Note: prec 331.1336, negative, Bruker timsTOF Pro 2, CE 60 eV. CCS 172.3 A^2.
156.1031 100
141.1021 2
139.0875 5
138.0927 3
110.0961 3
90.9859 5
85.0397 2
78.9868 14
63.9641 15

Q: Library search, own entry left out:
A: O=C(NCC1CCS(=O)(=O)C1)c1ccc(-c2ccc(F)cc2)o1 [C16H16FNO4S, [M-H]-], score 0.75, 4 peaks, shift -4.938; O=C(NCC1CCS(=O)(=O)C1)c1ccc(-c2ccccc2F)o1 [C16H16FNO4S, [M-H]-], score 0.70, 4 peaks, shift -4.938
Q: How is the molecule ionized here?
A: [M-H]-
Q: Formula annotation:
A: C14H24N2O5S
Q: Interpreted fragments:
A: 156.1031 C8H14NO2-; 139.0875 C7H11N2O-; 138.0927 C8H12NO-; 90.9859 C2H3O2S-; 78.9868 CH3O2S-; 63.9641 O2S-
Q: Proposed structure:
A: CN(C(=O)N1CCC(CCC(=O)O)CC1)C1CCS(=O)(=O)C1
